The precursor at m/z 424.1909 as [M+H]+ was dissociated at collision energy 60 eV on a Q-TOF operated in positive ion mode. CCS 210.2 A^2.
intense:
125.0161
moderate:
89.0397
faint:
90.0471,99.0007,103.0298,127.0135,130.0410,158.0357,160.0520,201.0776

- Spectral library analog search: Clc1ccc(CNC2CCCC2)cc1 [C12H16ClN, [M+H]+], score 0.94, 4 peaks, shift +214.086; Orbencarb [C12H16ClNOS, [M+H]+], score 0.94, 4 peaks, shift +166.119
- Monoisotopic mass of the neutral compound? 423.1826
- What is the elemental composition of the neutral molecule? C23H26ClN5O
- Sum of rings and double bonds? 13
- Putative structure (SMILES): CC(C)CC1CN(Cc2ccc(Cl)cc2)CCN1C(=O)c1cnc2nccnc2c1
- State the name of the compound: 4-[(4-chlorophenyl)methyl]-2-(2-methylpropyl)-1-{pyrido[2,3-b]pyrazine-7-carbonyl}piperazine
